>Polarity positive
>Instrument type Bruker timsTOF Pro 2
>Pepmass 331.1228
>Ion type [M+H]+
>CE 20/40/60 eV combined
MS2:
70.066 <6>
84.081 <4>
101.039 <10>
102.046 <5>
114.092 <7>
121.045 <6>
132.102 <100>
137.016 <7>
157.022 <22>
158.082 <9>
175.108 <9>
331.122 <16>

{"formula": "C15H20ClFN2O3", "smiles": "CC1CN(C(=O)NC(C)c2c(F)cccc2Cl)CC(CO)O1"}
